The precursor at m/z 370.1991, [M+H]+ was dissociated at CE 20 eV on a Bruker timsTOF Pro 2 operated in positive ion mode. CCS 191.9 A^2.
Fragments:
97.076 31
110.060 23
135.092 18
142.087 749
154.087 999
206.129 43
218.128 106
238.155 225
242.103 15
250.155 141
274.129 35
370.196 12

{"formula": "C18H23N7O2", "smiles": "O=C1CC(CNc2cnc(C#N)cn2)C(c2cnn(C)c2C)N1CCOC"}
